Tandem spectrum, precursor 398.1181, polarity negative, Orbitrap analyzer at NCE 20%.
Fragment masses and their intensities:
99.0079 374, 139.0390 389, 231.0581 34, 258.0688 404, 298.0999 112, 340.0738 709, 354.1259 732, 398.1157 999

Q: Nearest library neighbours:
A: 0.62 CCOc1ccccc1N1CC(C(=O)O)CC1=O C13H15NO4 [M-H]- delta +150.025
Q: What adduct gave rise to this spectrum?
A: [M-H]-
Q: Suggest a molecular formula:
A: C20H21N3O4S
Q: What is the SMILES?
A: COc1ccc2[nH]c(C)c(-c3csc(NC(=O)C4CC(=O)OC4(C)C)n3)c2c1
